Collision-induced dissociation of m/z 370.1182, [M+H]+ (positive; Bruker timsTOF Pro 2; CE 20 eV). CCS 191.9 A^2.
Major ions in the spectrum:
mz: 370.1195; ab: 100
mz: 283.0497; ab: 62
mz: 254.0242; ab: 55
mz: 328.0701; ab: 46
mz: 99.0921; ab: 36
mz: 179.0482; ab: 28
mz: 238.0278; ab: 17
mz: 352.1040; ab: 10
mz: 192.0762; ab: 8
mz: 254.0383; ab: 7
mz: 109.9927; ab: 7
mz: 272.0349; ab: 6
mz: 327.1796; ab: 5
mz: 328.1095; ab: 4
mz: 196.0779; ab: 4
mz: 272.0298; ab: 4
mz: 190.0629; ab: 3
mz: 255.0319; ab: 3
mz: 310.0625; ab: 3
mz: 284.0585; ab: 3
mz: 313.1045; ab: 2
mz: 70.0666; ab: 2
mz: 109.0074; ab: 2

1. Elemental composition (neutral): C14H19N5O5S
2. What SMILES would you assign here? CC(C)NC(=O)CNS(=O)(=O)c1cnc2c(c1)c(=O)n(C)c(=O)n2C
